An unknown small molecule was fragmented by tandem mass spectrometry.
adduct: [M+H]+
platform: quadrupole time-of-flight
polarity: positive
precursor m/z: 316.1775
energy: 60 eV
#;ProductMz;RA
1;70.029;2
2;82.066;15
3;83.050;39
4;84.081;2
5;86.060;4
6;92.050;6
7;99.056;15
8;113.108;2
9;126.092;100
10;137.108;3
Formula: C16H21N5O2
Groups: lactam, tertiary amine, pyridine
Smiles: Cc1ccnc(-c2noc(CN3CCNC(=O)CC3(C)C)n2)c1
